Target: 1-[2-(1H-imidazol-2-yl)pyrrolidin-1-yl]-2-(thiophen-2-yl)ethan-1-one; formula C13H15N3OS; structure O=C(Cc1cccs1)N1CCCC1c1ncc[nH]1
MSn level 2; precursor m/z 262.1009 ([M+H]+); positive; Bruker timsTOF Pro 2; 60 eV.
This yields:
69.0454: 15;
70.0656: 15;
78.0346: 5;
79.0422: 3;
80.0499: 7;
81.0453: 24;
82.0528: 12;
94.0655: 6;
95.0618: 2;
97.0111: 47;
105.0454: 2;
106.0530: 100;
108.0682: 3;
109.0761: 2;
119.0607: 25;
121.0764: 54
